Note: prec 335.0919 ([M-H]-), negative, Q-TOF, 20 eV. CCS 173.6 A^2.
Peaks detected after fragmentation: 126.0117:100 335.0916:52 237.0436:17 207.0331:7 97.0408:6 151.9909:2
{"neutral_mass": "336.0989", "precursor_ion": "C15H16ClN4O3-", "fragments": "237.0436 C11H10ClN2O2-, 207.0331 C10H8ClN2O-, 126.0117 C6H5ClN-, 97.0408 C4H5N2O-", "formula": "C15H17ClN4O3", "rdbe": "9", "groups": "amide, pyridine, pyrazole, aryl chloride", "smiles": "Cn1cc(OC2COCC2NC(=O)Cc2ccncc2Cl)cn1", "name": "2-(3-chloropyridin-4-yl)-N-[(3S,4S)-4-[(1-methyl-1H-pyrazol-4-yl)oxy]oxolan-3-yl]acetamide"}
